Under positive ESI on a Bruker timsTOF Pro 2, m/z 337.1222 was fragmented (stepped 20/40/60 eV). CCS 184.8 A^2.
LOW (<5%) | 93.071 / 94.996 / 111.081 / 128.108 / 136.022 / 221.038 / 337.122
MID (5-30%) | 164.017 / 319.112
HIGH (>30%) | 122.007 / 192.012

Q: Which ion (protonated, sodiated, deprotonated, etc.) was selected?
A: [M+H]+
Q: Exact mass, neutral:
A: 336.1144
Q: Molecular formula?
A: C16H20N2O4S
Q: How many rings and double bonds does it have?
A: 8
Q: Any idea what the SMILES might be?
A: c1cc(C(=O)NCC(CC(C)C)C(=O)O)cc2c1SCC(=O)N2
Q: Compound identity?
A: 4-methyl-2-{[(3-oxo-3,4-dihydro-2H-1,4-benzothiazin-6-yl)formamido]methyl}pentanoic acid
